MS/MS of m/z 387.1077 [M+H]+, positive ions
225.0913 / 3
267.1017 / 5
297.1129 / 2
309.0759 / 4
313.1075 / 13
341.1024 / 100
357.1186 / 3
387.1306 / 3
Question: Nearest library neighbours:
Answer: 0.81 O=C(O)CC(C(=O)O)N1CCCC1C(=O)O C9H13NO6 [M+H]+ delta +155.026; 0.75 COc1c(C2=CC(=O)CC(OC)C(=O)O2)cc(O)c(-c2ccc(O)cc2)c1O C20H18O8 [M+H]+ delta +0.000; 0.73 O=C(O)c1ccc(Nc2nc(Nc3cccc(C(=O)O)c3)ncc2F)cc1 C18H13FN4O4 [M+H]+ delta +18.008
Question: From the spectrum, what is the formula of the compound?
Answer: C20H18O8
Question: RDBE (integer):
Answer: 12
Question: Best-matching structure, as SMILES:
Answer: c1c(OC)c(C2=CC(=O)OC2CC(=O)O)c(O)c(OC)c1-c1ccc(O)cc1
Question: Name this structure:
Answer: Terphenolide
Question: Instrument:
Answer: Orbitrap ID-X
Question: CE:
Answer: NCE 20%
